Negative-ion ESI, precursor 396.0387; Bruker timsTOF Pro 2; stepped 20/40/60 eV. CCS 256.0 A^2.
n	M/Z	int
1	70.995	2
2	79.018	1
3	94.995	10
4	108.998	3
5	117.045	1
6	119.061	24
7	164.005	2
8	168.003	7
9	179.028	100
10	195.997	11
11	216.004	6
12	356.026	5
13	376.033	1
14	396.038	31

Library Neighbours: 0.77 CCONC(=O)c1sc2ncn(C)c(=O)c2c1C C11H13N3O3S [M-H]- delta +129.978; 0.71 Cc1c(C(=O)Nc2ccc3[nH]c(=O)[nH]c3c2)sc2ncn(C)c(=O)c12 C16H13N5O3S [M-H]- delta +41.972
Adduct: [M-H]-
Candidate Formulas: C17H14ClF2N3O2S (-0.9 ppm), C13H13ClN7O4P (+1.2 ppm), C14H13Cl2F4N5 (-6.1 ppm), C17H14Cl2F5N (+9.1 ppm); 203 CHNOPSFCl formulas within 10 ppm
Formula: C17H14ClF2N3O2S
Precursor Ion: C17H13ClF2N3O2S-
Fragments: 356.026 C17H11ClN3O2S-, 179.028 C8H7N2OS-, 168.003 C8H4ClFN-
Rdbe: 11
Smiles: Cc1c(C(=O)NCC(F)(F)c2ccc(Cl)cc2)sc2ncn(C)c(=O)c12
